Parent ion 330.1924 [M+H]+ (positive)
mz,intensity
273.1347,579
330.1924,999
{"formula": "C17H23N5O2", "groups": "tertiary amine; pyridine; piperazine; pyrimidine", "smiles": "CN1CCN(c2ncc3c(=O)n(CC4CCCO4)ccc3n2)CC1", "instrument": "Orbitrap ID-X", "collision_energy": "NCE 20%"}
